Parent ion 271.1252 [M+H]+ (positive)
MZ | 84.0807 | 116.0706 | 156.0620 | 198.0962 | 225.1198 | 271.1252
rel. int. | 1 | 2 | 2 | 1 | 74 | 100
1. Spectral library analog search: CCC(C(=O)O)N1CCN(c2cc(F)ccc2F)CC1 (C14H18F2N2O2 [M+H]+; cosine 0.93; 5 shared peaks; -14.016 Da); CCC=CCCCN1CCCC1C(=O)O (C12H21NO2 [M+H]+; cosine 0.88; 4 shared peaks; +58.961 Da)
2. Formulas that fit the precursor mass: C13H16F2N2O2 (-0.2 ppm), C6H16F2N8S (-2.8 ppm), C15H20ClFO (-2.8 ppm), C8H17ClF2N6 (+2.9 ppm), C8H14N8O3 (-3.6 ppm); 13 CHNOPSFCl formulas within 5 ppm
3. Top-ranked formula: C13H16F2N2O2
4. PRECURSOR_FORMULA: C13H17F2N2O2+
5. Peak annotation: 225.1198 C12H15F2N2+
6. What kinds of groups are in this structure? carboxylic acid, tertiary amine, aniline nitrogen, benzene ring, piperazine, aryl fluoride
7. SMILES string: CC(C(=O)O)N1CCN(c2cc(F)ccc2F)CC1
8. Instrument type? Orbitrap ID-X
9. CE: NCE 20
